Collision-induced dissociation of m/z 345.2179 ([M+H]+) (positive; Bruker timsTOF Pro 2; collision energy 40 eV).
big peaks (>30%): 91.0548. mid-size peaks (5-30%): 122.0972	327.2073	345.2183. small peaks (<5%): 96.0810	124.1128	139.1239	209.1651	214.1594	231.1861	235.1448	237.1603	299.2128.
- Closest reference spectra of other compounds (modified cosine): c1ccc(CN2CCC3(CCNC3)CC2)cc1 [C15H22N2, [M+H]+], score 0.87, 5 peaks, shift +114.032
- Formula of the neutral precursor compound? C20H28N2O3
- Identify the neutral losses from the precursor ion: H2O (water) to 327.2073
- Are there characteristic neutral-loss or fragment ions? 91.0548 = benzyl/tropylium
- Write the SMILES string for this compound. O=C(O)CCCC(=O)N1CCC2(CCN(Cc3ccccc3)CC2)C1
- Proper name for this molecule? 5-{8-benzyl-2,8-diazaspiro[4.5]decan-2-yl}-5-oxopentanoic acid
